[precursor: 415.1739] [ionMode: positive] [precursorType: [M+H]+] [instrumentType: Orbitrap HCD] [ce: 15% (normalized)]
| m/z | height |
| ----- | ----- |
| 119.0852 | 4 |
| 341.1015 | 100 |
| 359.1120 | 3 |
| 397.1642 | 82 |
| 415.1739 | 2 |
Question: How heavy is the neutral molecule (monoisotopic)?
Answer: 414.1679
Question: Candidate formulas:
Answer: C22H21F3N4O (-0.3 ppm), C12H19F5N10O (+0.7 ppm), C18H33Cl2FN2OS (-2.0 ppm), C23H26O7 (-3.0 ppm), C15H27FN2O10 (+4.0 ppm); 73 CHNOPSFCl formulas within 5 ppm
Question: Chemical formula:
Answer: C23H26O7
Question: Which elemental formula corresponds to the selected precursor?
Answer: C23H27O7+
Question: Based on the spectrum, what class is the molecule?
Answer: Organoheterocyclic compounds > Benzopyrans
Question: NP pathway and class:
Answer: Shikimates and Phenylpropanoids; Xanthones; Plant xanthones
Question: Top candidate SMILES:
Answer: CC(C)=CCc1c(O)cc2oc3cc(O)c(O)c(CCC(C)(C)O)c3c(=O)c2c1O
Question: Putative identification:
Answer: Garcinone C
Question: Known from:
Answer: Garcinia mangostana, Garcinia xipshuanbannaensis
